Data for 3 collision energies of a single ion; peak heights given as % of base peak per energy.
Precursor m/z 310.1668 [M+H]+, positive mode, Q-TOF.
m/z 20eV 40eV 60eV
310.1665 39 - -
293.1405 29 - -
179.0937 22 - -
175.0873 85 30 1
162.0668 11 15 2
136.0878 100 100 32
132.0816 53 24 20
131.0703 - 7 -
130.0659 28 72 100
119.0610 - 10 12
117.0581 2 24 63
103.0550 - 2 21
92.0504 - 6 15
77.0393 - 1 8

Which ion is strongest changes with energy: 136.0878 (C7H10N3+) at the low end, 130.0659 (C9H8N+) at the high end.
1. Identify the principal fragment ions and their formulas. 293.1405 C17H17N4O+, 179.0937 C8H11N4O+, 175.0873 C10H11N2O+, 162.0668 C8H8N3O+, 136.0878 C7H10N3+, 132.0816 C9H10N+, 130.0659 C9H8N+, 119.0610 C7H7N2+
2. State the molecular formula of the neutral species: C17H19N5O
3. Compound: 3-[cyclopropyl(pyridin-4-yl)methyl]-1-(6-cyclopropylpyridazin-3-yl)urea
4. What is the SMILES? O=C(Nc1ccc(C2CC2)nn1)NC(c1ccncc1)C1CC1
